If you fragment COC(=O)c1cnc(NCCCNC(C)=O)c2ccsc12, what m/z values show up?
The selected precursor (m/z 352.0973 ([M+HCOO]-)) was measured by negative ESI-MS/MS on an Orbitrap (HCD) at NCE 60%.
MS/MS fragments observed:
41.9980 11
44.9977 58
58.0293 10
61.9878 3
107.9908 9
147.0015 3
148.0094 15
161.0171 11
175.0327 4
191.9990 10
205.0068 10
205.0670 38
207.0224 44
222.0698 5
249.0569 6
264.0803 100
